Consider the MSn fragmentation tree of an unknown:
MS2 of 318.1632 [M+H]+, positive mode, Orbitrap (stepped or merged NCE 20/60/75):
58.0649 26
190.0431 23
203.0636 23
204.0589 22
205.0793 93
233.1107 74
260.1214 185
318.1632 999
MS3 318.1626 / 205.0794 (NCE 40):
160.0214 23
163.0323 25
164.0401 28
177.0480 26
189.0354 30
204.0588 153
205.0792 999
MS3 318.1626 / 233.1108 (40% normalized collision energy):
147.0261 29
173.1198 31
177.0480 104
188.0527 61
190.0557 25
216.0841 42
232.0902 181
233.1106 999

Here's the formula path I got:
C17H24N3OS+, minus C6H11NO gives C11H13N2S+
Proposed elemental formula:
C17H23N3OS
SMILES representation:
CC1CN(c2ncnc3sc4c(c23)CCCCC4)CC(C)O1
